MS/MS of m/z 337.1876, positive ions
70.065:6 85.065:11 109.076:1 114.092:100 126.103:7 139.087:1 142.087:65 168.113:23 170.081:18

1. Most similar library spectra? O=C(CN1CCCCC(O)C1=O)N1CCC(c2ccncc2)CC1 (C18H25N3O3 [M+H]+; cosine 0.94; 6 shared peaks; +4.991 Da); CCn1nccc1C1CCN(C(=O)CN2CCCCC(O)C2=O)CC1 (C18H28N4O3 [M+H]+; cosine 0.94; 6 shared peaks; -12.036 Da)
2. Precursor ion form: [M+H]+
3. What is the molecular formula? C16H24N4O4
4. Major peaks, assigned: 170.081 C8H12NO3+, 168.113 C8H14N3O+, 142.087 C7H12NO2+, 126.103 C6H12N3+, 114.092 C6H12NO+, 85.065 C5H9O+, 70.065 C4H8N+
5. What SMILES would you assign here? Cc1nc(C2CCCN(C(=O)CN3CCCCC(O)C3=O)C2)no1
6. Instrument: Bruker timsTOF Pro 2
7. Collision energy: 40 eV
8. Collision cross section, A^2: 176.5
